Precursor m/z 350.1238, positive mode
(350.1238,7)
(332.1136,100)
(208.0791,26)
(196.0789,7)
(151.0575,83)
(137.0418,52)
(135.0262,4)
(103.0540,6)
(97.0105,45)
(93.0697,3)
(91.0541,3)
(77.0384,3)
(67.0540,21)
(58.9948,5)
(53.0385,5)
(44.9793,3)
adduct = [M+H]+
neutral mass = 349.1170
formula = C18H23NO2S2
fragments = 332.1136 C18H22NOS2+, 151.0575 C9H11S+, 137.0418 C8H9S+
rdbe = 8
smiles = CC(O)(CNC(=O)C1(c2cccs2)CCCC1)Cc1ccsc1
instrument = Orbitrap ID-X, MSn scans merged into one pseudo-MS2
collision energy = stepped or merged NCE 15/20/40/60
